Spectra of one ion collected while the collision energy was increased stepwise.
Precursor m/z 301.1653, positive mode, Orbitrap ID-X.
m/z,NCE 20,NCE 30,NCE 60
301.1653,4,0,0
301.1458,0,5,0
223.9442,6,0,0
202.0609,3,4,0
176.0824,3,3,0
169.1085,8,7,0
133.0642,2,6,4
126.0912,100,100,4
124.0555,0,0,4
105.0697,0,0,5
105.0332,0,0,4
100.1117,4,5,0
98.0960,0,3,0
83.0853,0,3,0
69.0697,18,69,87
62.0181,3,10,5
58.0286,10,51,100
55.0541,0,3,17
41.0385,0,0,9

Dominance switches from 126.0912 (C7H12NO+) to 58.0286 (C2H4NO+) across the collision energy range.
Question: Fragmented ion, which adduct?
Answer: [M+H]+
Question: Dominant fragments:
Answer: 126.0912 C7H12NO+, 69.0697 C5H9+, 58.0286 C2H4NO+, 55.0541 C4H7+
Question: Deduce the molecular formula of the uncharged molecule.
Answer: C16H20N4O2
Question: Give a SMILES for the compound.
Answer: CN(C(=O)NCc1noc(-c2ccccc2)n1)C1CCCC1
